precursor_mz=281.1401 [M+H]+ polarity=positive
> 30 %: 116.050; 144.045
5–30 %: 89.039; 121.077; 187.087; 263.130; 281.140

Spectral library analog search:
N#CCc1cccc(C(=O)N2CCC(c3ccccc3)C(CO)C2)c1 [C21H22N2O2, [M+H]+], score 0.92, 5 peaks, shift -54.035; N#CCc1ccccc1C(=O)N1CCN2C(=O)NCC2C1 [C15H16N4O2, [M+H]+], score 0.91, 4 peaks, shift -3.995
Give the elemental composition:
C16H16N4O
Structure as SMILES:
O=C(NCCNc1ccccn1)c1ccc2cc[nH]c2c1
Instrument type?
Bruker timsTOF Pro 2
Which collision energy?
20/40/60 eV combined
Collision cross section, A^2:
167.3
